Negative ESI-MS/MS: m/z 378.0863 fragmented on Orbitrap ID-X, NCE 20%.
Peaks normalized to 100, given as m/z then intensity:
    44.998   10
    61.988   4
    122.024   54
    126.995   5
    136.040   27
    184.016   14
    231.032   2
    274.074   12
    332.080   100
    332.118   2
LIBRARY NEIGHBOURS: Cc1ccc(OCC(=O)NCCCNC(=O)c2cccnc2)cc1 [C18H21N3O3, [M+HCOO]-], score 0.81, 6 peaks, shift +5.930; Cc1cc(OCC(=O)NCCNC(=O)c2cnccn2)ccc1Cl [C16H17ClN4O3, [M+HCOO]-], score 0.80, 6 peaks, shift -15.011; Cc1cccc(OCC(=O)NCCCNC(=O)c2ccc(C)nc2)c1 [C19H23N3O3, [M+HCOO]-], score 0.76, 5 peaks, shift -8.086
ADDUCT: [M+HCOO]-
NEUTRAL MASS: 333.0880
FORMULA: C16H16ClN3O3
NEUTRAL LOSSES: CH2O2 (formic acid from the adduct) to 332.080
RDBE: 10
SMILES: O=C(COc1ccccc1Cl)NCCNC(=O)c1cccnc1
